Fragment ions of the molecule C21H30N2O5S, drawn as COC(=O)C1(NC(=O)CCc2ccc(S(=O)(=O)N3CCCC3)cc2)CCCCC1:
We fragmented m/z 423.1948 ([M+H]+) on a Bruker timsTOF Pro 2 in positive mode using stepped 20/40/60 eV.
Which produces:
-----
81.0702: 73
98.0972: 1000
134.0278: 38
141.0918: 37
158.1184: 118
160.1130: 37
174.1283: 25
363.1745: 558
365.1730: 46
391.1692: 59
423.1952: 71
-----
